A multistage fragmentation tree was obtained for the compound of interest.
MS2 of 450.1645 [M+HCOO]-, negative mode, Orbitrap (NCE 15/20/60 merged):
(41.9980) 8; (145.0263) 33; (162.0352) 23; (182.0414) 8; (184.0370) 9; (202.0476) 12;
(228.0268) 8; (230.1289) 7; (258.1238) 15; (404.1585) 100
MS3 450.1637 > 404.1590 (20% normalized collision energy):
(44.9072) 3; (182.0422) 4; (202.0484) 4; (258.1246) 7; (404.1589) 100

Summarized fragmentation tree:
C22H23F3N3O4- -(CH2O2)-> C21H21F3N3O2-
Formula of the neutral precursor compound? C21H22F3N3O2
Top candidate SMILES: O=C(CNC(=O)c1cccc(C(F)(F)F)c1)NC1CCN(Cc2ccccc2)C1
